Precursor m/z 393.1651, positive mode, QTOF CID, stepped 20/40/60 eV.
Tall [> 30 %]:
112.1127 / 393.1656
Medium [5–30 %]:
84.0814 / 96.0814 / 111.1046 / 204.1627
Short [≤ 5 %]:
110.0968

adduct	[M+H]+
fragments	112.1127 C7H14N+; 111.1046 C7H13N+; 96.0814 C6H10N+
formula	C20H25FN2O3S
groups	methoxy; tertiary amine; aniline nitrogen; sulfonamide; benzene ring; piperidine; aryl fluoride
smiles	CCN1CCC(N(c2ccccc2)S(=O)(=O)c2ccc(OC)c(F)c2)CC1
